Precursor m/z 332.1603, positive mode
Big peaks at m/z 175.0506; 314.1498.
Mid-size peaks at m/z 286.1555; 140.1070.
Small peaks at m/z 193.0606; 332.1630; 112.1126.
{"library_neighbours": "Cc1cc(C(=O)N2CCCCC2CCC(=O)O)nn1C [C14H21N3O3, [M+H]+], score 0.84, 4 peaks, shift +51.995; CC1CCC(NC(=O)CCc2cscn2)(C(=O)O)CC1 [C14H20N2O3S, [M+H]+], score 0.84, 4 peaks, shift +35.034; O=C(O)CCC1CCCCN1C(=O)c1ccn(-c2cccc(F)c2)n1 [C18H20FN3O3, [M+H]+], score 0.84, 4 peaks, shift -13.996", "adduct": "[M+H]+", "neutral_mass": "331.1532", "formula": "C17H21N3O4", "fragments": "314.1498 C17H20N3O3+; 286.1555 C16H20N3O2+; 175.0506 C9H7N2O2+; 140.1070 C8H14NO+", "smiles": "Cn1c(=O)[nH]c2ccc(C(=O)NCC3(C(=O)O)CCCCC3)cc21", "instrument": "Bruker timsTOF Pro 2", "collision_energy": "20 eV", "ccs": "183.2"}
